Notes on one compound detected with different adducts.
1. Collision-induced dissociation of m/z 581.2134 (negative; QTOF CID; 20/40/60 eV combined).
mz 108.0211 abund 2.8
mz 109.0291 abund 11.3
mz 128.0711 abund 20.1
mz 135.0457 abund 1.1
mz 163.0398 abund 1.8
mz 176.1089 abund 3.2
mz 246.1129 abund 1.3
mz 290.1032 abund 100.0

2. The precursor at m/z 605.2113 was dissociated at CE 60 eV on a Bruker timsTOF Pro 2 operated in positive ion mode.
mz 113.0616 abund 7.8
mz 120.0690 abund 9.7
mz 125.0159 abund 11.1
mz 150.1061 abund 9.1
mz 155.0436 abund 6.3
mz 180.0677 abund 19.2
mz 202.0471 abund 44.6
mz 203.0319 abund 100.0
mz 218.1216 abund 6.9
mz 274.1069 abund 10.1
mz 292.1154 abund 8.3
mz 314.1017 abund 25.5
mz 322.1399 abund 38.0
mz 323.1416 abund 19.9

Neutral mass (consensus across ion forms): 291.1103 from 581.2134 as [2M-H]-, 291.1110 from 605.2113 as [2M+Na]+
Give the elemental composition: C15H17NO5
Which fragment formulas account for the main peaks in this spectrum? from the [2M-H]- precursor, 290.1032 C15H16NO5-, 176.1089 C11H14NO-, 128.0711 C6H10NO2-, 109.0291 C6H5O2-
Q: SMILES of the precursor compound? O=C(O)C(C)(NC(=O)C1COc2ccccc2O1)C1CC1
